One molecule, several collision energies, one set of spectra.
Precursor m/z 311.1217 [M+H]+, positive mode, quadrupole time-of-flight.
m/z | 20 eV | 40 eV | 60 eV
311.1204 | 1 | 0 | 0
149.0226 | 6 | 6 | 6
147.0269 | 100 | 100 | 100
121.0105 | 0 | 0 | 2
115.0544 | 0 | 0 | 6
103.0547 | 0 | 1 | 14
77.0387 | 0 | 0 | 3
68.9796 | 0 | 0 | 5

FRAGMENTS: 147.0269 C9H7S+; 103.0547 C8H7+
FORMULA: C18H18N2OS
SMILES: CN(Cc1ccc(C(N)=O)cc1)Cc1csc2ccccc12
NAME: 4-({[(1-benzothiophen-3-yl)methyl](methyl)amino}methyl)benzamide
